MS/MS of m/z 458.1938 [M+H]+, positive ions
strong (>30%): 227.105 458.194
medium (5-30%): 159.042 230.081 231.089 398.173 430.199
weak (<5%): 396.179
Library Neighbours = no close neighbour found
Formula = C26H26F3NO3
Fragments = 430.199 C25H27F3NO2+, 398.173 C24H23F3NO+, 231.089 C13H13NO3+, 230.081 C13H12NO3+, 227.105 C13H14F3+, 159.042 C8H6F3+
Name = Etrasimod
Smiles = O=C(O)CC1CCc2c1[nH]c1ccc(OCc3ccc(C4CCCC4)c(C(F)(F)F)c3)cc21
Instrument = Orbitrap ID-X
Collision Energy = NCE 20
